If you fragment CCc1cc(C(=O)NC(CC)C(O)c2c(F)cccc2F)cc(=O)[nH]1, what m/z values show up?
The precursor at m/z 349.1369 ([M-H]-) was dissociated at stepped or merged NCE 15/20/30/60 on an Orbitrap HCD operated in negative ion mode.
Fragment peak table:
Abundant (30-100%): [235.108 [C12H15N2O3-]]
Less abundant (5-30%): [93.014 [C6H2F-]; 94.066 [C6H8N-]; 113.020 [C6H3F2-]; 122.061 [C7H8NO-]; 166.050; 329.130 [C18H18FN2O3-]]
Low abundance (0-5%): [41.998 [CNO-]; 112.040 [C5H6NO2-]; 206.069 [C10H10N2O3-]]
